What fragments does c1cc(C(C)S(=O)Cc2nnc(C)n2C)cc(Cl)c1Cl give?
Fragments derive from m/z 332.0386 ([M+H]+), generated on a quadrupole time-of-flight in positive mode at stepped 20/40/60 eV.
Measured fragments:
111.080 100
142.043 3
159.047 7
160.054 54
172.992 2
Collision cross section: 160.9
